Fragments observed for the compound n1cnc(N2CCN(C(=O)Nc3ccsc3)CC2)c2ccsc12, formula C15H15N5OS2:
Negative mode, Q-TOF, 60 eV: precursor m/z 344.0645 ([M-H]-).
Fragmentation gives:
HIGH at m/z 150.0127 [C6H4N3S-].
MID at m/z 95.9901 [C4H2NS-],123.0017 [C5H3N2S-],176.0268.
LOW at m/z 91.0316 [C5H3N2-],122.9963,135.0011 [C6H3N2S-],149.0142,149.0192 [C7H5N2S-],164.0281 [C7H6N3S-],190.0435 [C9H8N3S-],285.0391.
Ion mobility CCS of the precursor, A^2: 188.2
